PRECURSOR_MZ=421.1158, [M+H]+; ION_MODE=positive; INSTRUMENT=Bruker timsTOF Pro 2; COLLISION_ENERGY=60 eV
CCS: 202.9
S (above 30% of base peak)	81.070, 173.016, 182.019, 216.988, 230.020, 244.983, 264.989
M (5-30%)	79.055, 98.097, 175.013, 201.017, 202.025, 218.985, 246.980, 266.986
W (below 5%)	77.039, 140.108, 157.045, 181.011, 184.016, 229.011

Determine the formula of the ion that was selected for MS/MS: C21H23ClFN2O2S+. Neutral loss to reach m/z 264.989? C8H16N2O. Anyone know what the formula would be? C21H22ClFN2O2S. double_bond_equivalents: 11. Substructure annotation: amide, benzene ring, aryl fluoride, aryl chloride. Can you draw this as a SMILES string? CC(=O)NC1CCC(NC(=O)c2c(F)cccc2Sc2ccc(Cl)cc2)CC1.
